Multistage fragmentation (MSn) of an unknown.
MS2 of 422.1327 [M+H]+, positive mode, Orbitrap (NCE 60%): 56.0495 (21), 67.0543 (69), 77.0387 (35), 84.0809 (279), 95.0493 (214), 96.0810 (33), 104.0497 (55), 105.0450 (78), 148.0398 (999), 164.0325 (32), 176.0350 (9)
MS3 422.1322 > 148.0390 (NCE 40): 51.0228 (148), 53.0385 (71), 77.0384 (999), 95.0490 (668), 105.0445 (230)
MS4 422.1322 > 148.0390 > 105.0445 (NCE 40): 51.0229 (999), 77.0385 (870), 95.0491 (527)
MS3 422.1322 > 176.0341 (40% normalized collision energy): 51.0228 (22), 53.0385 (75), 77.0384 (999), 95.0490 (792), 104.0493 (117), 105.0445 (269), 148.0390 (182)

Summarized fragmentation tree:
C20H19F3N3O4+ -(C12H13F3N2O2)-> C8H6NO2+
C20H19F3N3O4+ -(C11H13F3N2O)-> C9H6NO3+
1. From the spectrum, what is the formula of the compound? C20H18F3N3O4
2. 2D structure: C1CC(COc2cccc(C(F)(F)F)n2)CN1C(=O)Cn1c(=O)oc2ccccc21
